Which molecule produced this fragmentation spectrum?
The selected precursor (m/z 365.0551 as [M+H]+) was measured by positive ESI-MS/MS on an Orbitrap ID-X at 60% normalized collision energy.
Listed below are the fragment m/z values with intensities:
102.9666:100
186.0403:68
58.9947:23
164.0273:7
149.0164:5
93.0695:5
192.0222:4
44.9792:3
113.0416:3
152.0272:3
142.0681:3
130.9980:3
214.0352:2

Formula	C15H16N4OS3
Groups	amide; thioether; benzene ring; thiazole
Smiles	CC(C)(C)c1csc(SCC(=O)Nc2cccc3nsnc23)n1
